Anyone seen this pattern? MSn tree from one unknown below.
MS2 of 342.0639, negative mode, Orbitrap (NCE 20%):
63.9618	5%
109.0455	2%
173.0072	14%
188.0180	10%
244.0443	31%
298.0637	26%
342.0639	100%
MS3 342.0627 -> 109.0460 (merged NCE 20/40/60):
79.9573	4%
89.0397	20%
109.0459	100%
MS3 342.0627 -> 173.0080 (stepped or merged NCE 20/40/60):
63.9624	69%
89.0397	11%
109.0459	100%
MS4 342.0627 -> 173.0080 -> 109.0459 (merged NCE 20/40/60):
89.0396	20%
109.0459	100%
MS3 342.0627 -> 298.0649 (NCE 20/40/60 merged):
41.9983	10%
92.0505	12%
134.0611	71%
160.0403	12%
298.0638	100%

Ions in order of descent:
C15H17FNO3S2- -(C8H11NO3S2)-> C7H6F-
C15H17FNO3S2- -(C8H11NOS)-> C7H6FO2S- -(O2S)-> C7H6F-
Question: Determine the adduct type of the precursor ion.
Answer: [M-H]-
Question: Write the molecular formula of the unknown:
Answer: C15H18FNO3S2
Question: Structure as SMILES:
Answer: CC(O)(CNS(=O)(=O)Cc1cccc(F)c1)Cc1ccsc1
